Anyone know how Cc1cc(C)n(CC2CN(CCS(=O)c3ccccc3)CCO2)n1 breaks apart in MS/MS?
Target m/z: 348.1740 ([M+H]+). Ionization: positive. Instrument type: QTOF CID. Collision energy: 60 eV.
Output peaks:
{"masses": [97.0762, 135.0921, 109.0763, 153.1026, 123.0921, 151.0871, 82.0653, 80.0496, 112.0758, 100.0757, 94.0653, 68.0498, 126.0919, 139.0866, 108.0683, 108.0812, 70.0654, 95.0609, 121.0767, 98.0604], "heights": [1000, 884, 355, 348, 322, 321, 139, 136, 128, 123, 118, 104, 96, 79, 77, 67, 65, 43, 38, 35]}
Collision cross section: 179.0
